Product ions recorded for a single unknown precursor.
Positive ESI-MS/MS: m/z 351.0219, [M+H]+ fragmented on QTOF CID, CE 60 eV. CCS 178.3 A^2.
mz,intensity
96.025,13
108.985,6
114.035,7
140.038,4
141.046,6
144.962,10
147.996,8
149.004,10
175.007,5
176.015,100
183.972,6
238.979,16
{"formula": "C15H9Cl2FN4O", "smiles": "O=C(Nc1cccc(F)n1)c1ccn(-c2ccc(Cl)cc2Cl)n1", "name": "1-(2,4-dichlorophenyl)-N-(6-fluoropyridin-2-yl)-1H-pyrazole-3-carboxamide"}
